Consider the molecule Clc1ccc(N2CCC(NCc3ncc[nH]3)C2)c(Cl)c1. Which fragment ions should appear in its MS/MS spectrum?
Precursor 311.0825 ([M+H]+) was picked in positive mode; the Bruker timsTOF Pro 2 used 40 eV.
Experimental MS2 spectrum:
# big peaks
214.020 [C10H10Cl2N+] 212.004 [C10H8Cl2N+] 171.972 [C7H4Cl2N+]
# mid-size peaks
81.046 [C4H5N2+] 173.988 [C7H6Cl2N+] 177.035 [C10H8ClN+] 82.066 [C5H8N+]
# small peaks
69.046 [C3H5N2+] 151.019 [C8H6ClN+] 178.042 [C10H9ClN+] 179.047 243.045 [C11H13Cl2N2+]
CCS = 167.0
